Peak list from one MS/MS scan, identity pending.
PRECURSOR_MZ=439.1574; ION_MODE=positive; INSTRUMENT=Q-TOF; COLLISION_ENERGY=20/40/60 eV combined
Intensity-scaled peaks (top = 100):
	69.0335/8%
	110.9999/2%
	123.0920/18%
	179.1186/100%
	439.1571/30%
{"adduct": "[M+H]+", "formula": "C20H27ClN4O3S", "smiles": "Cc1nn(CC(C)C(=O)N2CCN(S(=O)(=O)c3ccc(Cl)cc3)CC2)c(C)c1C"}
